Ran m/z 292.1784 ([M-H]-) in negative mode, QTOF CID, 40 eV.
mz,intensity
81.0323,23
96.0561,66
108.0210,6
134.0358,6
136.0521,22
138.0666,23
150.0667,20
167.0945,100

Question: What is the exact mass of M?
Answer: 293.1852
Question: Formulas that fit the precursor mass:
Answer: C14H23N5O2 (+1.7 ppm), C13H28ClN3O2 (-4.5 ppm), C13H27NO6 (+6.3 ppm), C11H27N5O2S (-9.8 ppm); 8 CHNOPSFCl formulas within 10 ppm
Question: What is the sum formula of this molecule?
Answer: C14H23N5O2
Question: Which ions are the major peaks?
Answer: 167.0945 C7H11N4O-; 150.0667 C7H8N3O-; 138.0666 C6H8N3O-; 136.0521 C6H6N3O-; 96.0561 C4H6N3-
Question: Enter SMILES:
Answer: C1CCCC(NC(=O)NCCC(=O)Nc2ccn(C)n2)C1
